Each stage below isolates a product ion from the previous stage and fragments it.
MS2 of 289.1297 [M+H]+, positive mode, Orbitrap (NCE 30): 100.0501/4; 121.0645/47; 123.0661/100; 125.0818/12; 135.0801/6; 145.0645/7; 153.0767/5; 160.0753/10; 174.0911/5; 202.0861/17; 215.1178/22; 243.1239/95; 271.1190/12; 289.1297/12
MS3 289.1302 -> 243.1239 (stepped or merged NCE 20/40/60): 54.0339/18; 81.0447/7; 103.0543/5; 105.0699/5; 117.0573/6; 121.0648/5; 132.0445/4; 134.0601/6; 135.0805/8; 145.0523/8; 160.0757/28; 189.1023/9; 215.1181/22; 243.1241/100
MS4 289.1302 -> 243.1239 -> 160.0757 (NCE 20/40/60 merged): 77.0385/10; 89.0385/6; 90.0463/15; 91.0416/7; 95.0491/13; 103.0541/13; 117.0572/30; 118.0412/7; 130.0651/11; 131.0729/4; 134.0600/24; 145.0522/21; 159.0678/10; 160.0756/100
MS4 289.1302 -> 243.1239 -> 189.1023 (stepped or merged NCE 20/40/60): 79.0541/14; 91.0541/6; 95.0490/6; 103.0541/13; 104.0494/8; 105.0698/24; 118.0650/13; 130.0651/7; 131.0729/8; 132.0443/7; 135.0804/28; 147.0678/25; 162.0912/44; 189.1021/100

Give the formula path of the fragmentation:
C14H17N4O3+ -(CH2O2)-> C13H15N4O+ -(C3H5N3)-> C10H10NO+
C14H17N4O3+ -(CH2O2)-> C13H15N4O+ -(C2H2N2)-> C11H13N2O+
- Write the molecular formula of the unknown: C14H16N4O3
- Proposed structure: COc1cccc(C(O)C(=O)N2CCn3cnnc3C2)c1
